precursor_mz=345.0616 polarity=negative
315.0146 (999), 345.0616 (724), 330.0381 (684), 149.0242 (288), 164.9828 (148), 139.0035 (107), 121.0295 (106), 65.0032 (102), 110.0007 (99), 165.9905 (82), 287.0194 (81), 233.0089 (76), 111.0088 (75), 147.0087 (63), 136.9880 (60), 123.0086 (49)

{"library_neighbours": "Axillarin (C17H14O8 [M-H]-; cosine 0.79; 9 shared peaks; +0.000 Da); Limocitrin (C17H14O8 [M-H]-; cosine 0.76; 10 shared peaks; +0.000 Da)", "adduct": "[M-H]-", "candidate_formulas": "C17H14O8 (0.0 ppm), C11H7FN10O3 (+0.6 ppm), C9H16ClFN4O7 (-0.8 ppm), C14H15FO9 (-3.3 ppm), C10H11F5N4O4 (-3.4 ppm); 61 CHNOPSFCl formulas within 5 ppm", "formula": "C17H14O8", "class": "Flavonoids", "smiles": "COc1c(O)ccc(O)c1-c1cc(=O)c2c(O)cc(O)c(OC)c2o1", "name": "Ganhuangenin", "main_family": "Lamiaceae", "instrument": "Orbitrap ID-X, MSn scans merged into one pseudo-MS2", "collision_energy": "stepped or merged NCE 20/30/40/60"}
